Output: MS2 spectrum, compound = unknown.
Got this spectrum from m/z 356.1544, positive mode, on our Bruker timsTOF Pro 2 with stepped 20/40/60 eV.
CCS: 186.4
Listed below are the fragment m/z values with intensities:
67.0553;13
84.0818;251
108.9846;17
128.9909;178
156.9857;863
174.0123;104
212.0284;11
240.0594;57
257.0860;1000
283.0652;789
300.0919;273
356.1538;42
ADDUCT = [M+H]+
NEUTRAL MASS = 355.1463
DIAGNOSTIC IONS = 84.0818 = tetrahydropyridinium (piperidine type)
FORMULA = C17H23ClFN3O2
GROUPS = amide, urea, benzene ring, piperidine, aryl fluoride, aryl chloride
SMILES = CC(C)(C)NC(=O)N1CCC(NC(=O)c2ccc(F)c(Cl)c2)CC1
